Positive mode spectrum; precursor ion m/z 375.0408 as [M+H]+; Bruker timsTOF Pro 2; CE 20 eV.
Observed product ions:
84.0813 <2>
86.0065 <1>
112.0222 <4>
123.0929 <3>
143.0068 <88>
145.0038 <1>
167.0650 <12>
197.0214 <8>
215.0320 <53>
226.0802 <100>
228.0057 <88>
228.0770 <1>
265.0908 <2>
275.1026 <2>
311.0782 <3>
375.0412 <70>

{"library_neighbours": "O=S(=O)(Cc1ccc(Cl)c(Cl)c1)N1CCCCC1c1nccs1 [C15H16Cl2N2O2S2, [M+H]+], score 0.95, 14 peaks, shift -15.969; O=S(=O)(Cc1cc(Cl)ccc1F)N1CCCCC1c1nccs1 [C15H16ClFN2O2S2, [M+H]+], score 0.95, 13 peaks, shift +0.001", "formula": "C15H16ClFN2O2S2", "smiles": "C(c1ccc(Cl)c(F)c1)S(=O)(=O)N1CCCCC1c1nccs1", "name": "1-[(4-chloro-3-fluorophenyl)methanesulfonyl]-2-(1,3-thiazol-2-yl)piperidine"}
